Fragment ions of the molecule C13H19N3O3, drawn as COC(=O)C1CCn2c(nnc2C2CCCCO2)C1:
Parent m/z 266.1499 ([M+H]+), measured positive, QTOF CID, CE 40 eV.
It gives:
85.066:9 95.061:6 122.072:64 134.072:7 136.087:4 148.088:4 150.067:7 160.088:4 162.103:9 182.093:100 188.119:18 196.108:4 206.129:15 221.116:6 248.140:17 266.151:61
Ion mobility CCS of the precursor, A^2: 159.8
